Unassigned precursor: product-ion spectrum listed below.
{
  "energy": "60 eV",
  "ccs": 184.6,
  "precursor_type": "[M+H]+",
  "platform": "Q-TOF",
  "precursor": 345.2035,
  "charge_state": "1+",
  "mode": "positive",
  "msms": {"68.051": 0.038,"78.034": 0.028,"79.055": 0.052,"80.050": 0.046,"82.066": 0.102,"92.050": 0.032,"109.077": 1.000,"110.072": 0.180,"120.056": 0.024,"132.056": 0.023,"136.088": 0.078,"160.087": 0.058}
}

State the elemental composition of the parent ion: C17H25N6O2+. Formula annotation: C17H24N6O2. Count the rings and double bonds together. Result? 9. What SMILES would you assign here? c1(C2CC(OC)CN2C(=O)Cn2nc(C)cc2C)nc(C2CC2)n[nH]1.
